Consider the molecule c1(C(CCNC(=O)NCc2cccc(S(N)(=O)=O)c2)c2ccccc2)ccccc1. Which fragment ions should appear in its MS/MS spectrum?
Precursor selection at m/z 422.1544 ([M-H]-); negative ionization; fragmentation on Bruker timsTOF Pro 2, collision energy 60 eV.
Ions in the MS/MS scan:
<mz_array>78.9734 79.9812 92.0498 121.0779 167.0853 169.0204 185.0381 211.0172</mz_array>
<intensity_array>17 65 17 100 19 24 68 15</intensity_array>
<ann>"HNO2S-" "H2NO2S-" "" "C7H9N2-" "" "C7H7NO2S-" "C7H9N2O2S-" "C8H7N2O3S-"</ann>
CCS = 200.2
